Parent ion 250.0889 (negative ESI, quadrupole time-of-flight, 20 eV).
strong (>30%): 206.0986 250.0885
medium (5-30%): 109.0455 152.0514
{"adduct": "[M-H]-", "candidate_formulas": "C13H14FNO3 (+1.6 ppm), C11H16F3NS (+2.5 ppm), C8H14F5NO2 (+6.8 ppm); 17 CHNOPSFCl formulas within 10 ppm", "formula": "C13H14FNO3", "smiles": "C(=O)(O)C1CCN(C(=O)c2ccc(C)c(F)c2)C1"}
